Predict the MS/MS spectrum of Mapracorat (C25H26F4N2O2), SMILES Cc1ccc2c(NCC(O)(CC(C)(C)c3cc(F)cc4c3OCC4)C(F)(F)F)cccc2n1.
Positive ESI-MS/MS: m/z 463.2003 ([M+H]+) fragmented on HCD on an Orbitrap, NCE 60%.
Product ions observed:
{"moz": [58.0649,106.0649,133.0758,143.0729,144.0808,157.0886,158.0838,158.0968,171.0918,172.0997,175.1232,186.0914,215.1186,240.0642,254.0795,255.0873,267.1106,283.1065], "abundance": [14,4,29,17,11,6,34,7,100,95,12,4,7,4,20,7,5,20], "ion": ["","","","C10H9N+","C10H10N+","","C10H10N2+","","C11H11N2+","C11H12N2+","C11H15N2+","C12H12NO+","","","","","C14H14F3N2+",""]}
